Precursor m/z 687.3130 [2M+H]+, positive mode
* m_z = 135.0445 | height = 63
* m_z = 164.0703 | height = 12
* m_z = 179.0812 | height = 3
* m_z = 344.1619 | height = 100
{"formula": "C18H21N3O4", "precursor_ion": "C36H43N6O8+", "fragments": "344.1619 C18H22N3O4+; 164.0703 C9H10NO2+; 135.0445 C8H7O2+", "smiles": "CN(Cc1ccc2c(c1)OCO2)C(=O)C1CCCOC1c1cn[nH]c1", "instrument": "Bruker timsTOF Pro 2", "collision_energy": "stepped 20/40/60 eV", "ccs": "247.5"}
